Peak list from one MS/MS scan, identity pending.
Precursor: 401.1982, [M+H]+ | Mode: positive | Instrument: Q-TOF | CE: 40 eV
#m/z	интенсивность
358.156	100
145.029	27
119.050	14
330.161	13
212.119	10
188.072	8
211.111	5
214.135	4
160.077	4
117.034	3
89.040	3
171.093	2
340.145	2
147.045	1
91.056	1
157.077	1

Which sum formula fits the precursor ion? C24H25N4O2+. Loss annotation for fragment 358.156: C2H5N. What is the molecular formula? C24H24N4O2. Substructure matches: amide; lactam; aniline nitrogen; benzene ring; pyridine; piperazine. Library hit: 4-[4-(isoquinolin-4-yl)piperazine-1-carbonyl]-2-methyl-1,2,3,4-tetrahydroisoquinolin-1-one. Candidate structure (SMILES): CN1CC(C(=O)N2CCN(c3cncc4ccccc34)CC2)c2ccccc2C1=O.
